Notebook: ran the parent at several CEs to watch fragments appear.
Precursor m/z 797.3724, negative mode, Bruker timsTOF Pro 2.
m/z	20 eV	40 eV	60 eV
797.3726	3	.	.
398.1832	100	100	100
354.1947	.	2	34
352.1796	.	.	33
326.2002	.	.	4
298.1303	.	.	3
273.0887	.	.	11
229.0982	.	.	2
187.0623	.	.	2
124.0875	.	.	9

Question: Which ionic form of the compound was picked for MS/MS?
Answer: [2M-H]-
Question: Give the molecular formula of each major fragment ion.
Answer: 398.1832 C20H24N5O4-; 354.1947 C19H24N5O2-; 352.1796 C19H22N5O2-; 273.0887 C14H13N2O4-
Question: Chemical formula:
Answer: C20H25N5O4
Question: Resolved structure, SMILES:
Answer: CC(C)(C)n1cnc(C(=O)Nc2cccc(C(=O)N3CCCCC3C(=O)O)c2)n1
